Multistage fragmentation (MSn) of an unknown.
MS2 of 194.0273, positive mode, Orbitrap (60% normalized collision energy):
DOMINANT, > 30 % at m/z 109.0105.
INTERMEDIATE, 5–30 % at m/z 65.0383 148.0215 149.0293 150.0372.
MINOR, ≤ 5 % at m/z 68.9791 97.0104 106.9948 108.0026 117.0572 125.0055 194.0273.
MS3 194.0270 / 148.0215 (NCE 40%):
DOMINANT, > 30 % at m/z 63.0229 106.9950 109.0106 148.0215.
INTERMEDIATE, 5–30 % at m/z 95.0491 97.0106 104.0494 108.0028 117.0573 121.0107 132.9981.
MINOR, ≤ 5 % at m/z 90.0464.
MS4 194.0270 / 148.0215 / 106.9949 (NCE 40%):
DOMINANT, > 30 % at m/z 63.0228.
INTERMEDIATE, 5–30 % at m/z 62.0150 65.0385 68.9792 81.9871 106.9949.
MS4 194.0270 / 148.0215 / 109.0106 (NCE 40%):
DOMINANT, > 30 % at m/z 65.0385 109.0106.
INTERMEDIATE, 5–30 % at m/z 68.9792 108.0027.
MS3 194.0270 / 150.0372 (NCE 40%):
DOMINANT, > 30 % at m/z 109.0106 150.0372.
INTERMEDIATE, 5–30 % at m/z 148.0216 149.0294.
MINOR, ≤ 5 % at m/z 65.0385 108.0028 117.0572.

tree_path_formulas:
C9H8NO2S+, minus CH2O2 gives C8H6NS+, minus C2H3N gives C6H3S+
C9H8NO2S+, minus CH2O2 gives C8H6NS+, minus C2HN gives C6H5S+
C9H8NO2S+, minus CO2 gives C8H8NS+
Which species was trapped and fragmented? [M+H]+
Identify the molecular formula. C9H7NO2S
Q: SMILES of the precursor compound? Cc1nc2ccc(C(=O)O)cc2s1
